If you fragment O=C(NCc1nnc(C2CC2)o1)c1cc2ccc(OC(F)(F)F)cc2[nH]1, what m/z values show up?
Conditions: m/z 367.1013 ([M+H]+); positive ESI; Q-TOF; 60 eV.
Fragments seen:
**intense (>30%)** 173.022
**moderate (5-30%)** 200.032 [C9H5F3NO+] 228.027 [C10H5F3NO2+]
